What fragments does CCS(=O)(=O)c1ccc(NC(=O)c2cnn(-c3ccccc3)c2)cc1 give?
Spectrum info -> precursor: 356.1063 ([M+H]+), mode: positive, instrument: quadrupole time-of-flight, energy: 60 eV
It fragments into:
77.0391|14% [C6H5+] 89.0393|8% 104.0504|10% [C7H6N+] 116.0498|37% 129.0456|8% 143.0608|10% [C9H7N2+] 144.0453|18% 171.0560|100% [C10H7N2O+]
